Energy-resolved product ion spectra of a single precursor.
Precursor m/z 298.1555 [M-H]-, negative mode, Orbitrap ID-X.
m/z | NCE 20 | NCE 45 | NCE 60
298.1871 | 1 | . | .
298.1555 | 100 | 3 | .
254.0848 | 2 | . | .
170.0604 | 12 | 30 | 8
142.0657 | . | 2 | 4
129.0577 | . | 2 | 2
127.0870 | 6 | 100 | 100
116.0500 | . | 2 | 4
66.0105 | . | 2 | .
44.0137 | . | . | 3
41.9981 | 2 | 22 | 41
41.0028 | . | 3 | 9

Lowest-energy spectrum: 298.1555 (C17H20N3O2-) on top. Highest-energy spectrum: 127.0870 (C6H11N2O-) on top.
Formula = C17H21N3O2
Smiles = NC(=O)C1CCCCN1C(=O)CCc1ccc2[nH]ccc2c1
